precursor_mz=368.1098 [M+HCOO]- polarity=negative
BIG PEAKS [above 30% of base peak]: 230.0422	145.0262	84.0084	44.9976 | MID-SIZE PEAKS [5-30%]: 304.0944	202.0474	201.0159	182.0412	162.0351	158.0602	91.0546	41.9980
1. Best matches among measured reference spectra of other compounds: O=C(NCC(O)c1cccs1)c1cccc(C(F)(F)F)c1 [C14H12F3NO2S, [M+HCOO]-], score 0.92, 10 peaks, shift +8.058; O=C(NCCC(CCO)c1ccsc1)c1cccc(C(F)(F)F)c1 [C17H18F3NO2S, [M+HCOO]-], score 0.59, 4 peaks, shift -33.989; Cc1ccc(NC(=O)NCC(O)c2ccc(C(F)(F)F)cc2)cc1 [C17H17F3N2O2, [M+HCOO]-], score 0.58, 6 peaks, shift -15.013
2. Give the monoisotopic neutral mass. 323.1133
3. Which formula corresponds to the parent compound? C17H16F3NO2
4. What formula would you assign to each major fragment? 304.0944 C17H13F3NO-; 145.0262 C7H4F3-; 91.0546 C7H7-; 84.0084 C3H2NO2-; 41.9980 CNO-
5. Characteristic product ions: 41.9980 = cyanate
6. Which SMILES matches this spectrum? O=C(NCC(O)Cc1ccccc1)c1cccc(C(F)(F)F)c1
7. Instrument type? Orbitrap ID-X
8. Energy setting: NCE 60%
